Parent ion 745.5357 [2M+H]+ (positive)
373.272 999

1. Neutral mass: 372.2638
2. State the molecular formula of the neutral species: C20H32N6O
3. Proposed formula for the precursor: C40H65N12O2+
4. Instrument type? Bruker timsTOF Pro 2
5. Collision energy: 40 eV
6. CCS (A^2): 290.2
